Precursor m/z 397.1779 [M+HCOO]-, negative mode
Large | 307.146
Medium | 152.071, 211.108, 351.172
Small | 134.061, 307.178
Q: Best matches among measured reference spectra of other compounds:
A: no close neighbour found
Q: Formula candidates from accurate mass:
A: C18H25FN2O4 (-0.4 ppm), C14H30ClN4O2P (+0.6 ppm), C14H24N8OS (+0.9 ppm), C13H26ClFN6O2 (+2.0 ppm); 24 CHNOPSFCl formulas within 5 ppm
Q: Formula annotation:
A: C18H25FN2O4
Q: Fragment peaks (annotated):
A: 351.172 C18H24FN2O4-, 211.108 C10H15N2O3-, 152.071 C8H10NO2-
Q: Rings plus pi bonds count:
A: 7
Q: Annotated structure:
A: CC(O)C(NC(=O)C1CCCC1)C(=O)NCC(O)c1ccccc1F
Q: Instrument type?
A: Orbitrap ID-X
Q: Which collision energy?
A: NCE 20
